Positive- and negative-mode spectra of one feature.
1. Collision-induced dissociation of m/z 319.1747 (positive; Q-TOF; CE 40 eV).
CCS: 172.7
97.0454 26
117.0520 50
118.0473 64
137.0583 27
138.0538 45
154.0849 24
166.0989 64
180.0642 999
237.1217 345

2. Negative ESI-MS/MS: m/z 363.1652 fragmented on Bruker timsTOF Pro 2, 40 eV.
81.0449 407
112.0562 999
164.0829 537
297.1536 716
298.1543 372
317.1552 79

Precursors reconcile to 318.1674 from 319.1747 as [M+H]+, 318.1670 from 363.1652 as [M+HCOO]-.
Question: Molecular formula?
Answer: C14H21F3N4O
Question: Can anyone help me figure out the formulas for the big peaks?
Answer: from the [M+HCOO]- precursor, 297.1536 C14H19F2N4O-, 164.0829 C8H10N3O-, 112.0562 C6H7FN-, 81.0449 C4H5N2-
Question: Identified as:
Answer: N-[3-(2-methyl-1H-imidazol-1-yl)propyl]-4-(trifluoromethyl)piperidine-1-carboxamide
Question: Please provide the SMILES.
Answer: Cc1nccn1CCCNC(=O)N1CCC(C(F)(F)F)CC1
